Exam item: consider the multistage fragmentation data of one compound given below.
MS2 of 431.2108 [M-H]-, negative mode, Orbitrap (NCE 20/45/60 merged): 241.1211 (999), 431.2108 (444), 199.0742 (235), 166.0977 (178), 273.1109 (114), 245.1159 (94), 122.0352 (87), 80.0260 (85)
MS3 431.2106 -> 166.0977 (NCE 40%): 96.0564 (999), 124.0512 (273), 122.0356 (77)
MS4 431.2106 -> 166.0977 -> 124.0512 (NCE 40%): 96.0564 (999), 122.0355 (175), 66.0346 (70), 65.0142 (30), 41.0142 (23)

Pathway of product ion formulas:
C22H31N4O3S- -(C14H19NO2S)-> C8H12N3O- -(C3H6)-> C5H6N3O-
What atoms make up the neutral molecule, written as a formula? C22H32N4O3S. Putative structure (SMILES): CCN(C1CCCCC1)S(=O)(=O)c1ccc(C(=O)Nc2cc(C)nn2C(C)C)cc1.
